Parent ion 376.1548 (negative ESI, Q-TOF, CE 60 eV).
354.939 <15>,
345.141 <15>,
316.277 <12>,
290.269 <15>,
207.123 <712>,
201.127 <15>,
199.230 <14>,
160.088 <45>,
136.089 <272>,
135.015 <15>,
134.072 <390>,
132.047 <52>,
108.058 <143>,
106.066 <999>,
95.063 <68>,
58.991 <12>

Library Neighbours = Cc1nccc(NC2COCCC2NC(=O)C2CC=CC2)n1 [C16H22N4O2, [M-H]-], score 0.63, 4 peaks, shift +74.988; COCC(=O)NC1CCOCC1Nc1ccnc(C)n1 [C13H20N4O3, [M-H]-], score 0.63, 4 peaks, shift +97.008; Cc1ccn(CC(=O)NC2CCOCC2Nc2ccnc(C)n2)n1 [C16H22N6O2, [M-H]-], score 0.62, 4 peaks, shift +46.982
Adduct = [M+Cl]-
Candidate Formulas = C18H23N5O2 (+0.7 ppm), C18H31NOS2 (+2.0 ppm), C12H29Cl2N7 (-2.2 ppm), C15H29F2NO3S (+5.2 ppm), C12H28ClN5O4 (+7.1 ppm); 31 CHNOPSFCl formulas within 10 ppm
Formula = C18H23N5O2
Smiles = Cc1nccc(NC2COCCC2NC(=O)Cc2cccnc2C)n1
Name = 2-(2-methylpyridin-3-yl)-N-[(3S,4S)-3-[(2-methylpyrimidin-4-yl)amino]oxan-4-yl]acetamide
